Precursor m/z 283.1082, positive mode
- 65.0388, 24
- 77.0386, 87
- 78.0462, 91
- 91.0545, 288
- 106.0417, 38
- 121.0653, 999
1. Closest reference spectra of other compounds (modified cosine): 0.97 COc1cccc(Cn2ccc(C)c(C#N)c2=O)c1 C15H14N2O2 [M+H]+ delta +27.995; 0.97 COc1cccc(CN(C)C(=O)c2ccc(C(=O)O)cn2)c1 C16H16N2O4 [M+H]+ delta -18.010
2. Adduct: [M+H]+
3. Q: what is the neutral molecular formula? C16H14N2O3
4. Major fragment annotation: 121.0653 C8H9O+; 91.0545 C7H7+; 78.0462 C6H6+
5. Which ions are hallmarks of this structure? 91.0545 = benzyl/tropylium; 77.0386 = phenyl
6. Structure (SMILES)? COc1cccc(COc2ccccc2-c2nnco2)c1
7. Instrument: Bruker timsTOF Pro 2
8. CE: 20/40/60 eV combined
9. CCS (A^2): 159.5
